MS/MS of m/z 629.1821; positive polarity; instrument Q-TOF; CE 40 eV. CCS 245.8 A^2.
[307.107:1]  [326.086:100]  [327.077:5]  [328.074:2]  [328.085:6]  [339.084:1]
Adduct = [2M+Na]+
Formula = C13H21NO3S2
Fragments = 326.086 C13H21NNaO3S2+
